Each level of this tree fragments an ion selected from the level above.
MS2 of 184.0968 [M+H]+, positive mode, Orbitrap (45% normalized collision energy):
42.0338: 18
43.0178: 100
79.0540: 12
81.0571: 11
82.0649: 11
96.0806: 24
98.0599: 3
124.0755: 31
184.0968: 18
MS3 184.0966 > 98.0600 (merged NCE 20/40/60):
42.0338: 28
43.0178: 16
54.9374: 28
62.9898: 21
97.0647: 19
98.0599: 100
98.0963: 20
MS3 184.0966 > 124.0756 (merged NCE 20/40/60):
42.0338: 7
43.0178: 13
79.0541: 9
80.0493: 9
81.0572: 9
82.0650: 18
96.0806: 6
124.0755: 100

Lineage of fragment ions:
C9H14NO3+ -(C4H6O2)-> C5H8NO+
C9H14NO3+ -(C2H4O2)-> C7H10NO+
Which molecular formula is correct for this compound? C9H13NO3. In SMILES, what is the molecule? Cc1noc(C)c1C(C)(C)C(=O)O.
